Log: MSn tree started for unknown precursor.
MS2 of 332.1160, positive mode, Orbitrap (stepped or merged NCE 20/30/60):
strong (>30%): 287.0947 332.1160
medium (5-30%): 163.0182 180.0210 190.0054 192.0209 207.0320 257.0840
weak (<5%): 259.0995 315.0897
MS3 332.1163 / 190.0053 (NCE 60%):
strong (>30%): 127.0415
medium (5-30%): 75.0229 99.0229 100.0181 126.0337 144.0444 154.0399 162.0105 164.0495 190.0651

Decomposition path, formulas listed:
C17H19ClN3O2+, minus C7H14N2O gives C10H5ClNO+
Anyone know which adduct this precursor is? [M+H]+. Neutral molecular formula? C17H18ClN3O2. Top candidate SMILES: NC(=O)C1(NC(=O)c2ccc(Cl)c3ncccc23)CCCCC1.
